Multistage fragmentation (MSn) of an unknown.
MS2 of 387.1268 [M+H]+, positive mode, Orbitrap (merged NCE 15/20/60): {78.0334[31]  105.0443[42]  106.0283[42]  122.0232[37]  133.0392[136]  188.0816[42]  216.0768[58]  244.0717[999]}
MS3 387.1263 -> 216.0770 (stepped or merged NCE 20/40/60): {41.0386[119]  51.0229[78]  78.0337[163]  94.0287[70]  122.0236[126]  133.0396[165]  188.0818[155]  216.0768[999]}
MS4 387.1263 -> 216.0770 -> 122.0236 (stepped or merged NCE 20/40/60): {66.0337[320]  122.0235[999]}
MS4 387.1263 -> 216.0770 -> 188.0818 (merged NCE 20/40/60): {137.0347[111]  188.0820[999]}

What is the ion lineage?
C19H17F2N4O3+ -(C8H7F2NO)-> C11H10N3O2+ -(CO)-> C10H10N3O+
FORMULA	C19H16F2N4O3
SMILES	O=C(Cn1cc(-c2nc(C3CC3)no2)ccc1=O)NCc1ccc(F)cc1F
